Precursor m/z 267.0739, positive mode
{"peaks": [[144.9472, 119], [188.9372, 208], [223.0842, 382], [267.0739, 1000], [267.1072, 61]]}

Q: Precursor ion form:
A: [M+Na]+
Q: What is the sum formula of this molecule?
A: C13H12N2O3
Q: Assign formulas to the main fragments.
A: 223.0842 C12H12N2NaO+
Q: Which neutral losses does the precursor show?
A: CO2 (carbon dioxide) to 223.0842
Q: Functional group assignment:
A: carboxylic acid; benzene ring; imidazole
Q: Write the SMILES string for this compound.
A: O=C(O)c1nc(-c2ccccc2)n2c1COCC2
Q: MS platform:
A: Orbitrap ID-X
Q: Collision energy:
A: NCE 20
